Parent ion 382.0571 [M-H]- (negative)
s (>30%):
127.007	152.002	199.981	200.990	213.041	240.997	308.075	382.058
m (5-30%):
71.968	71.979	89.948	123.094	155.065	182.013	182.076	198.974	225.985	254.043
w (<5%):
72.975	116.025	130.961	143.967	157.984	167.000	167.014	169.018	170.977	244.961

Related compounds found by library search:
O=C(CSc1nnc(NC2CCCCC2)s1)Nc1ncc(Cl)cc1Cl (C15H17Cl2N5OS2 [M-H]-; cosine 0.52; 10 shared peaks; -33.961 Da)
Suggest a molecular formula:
C15H18ClN5OS2
SMILES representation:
O=C(CSc1nnc(NC2CCCCC2)s1)Nc1ccc(Cl)cn1
Instrument:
Bruker timsTOF Pro 2
CE:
stepped 20/40/60 eV
CCS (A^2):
195.8
